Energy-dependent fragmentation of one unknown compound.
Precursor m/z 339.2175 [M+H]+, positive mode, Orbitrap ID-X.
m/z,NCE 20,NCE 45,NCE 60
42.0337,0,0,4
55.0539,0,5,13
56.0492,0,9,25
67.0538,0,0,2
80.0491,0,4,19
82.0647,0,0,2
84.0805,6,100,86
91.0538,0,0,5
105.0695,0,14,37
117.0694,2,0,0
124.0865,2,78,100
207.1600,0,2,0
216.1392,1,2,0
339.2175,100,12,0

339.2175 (C20H27N4O+) is most intense at low collision energy but is overtaken by 124.0865 (C6H10N3+) at high collision energy.
formula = C20H26N4O
smiles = Cc1cc(N(C)C2CCN(C(=O)CCc3ccccc3)CC2)ncn1
